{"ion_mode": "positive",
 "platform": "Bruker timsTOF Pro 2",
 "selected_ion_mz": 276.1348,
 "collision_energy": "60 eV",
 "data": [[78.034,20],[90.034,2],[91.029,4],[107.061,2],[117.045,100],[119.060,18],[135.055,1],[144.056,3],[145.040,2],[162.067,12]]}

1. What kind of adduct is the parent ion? [M+H]+
2. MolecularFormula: C14H17N3O3
3. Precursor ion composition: C14H18N3O3+
4. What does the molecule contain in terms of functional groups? carboxylic acid; amide; pyridine; imidazole
5. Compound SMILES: CC(C)(CCC(=O)O)NC(=O)c1ccc2nccn2c1
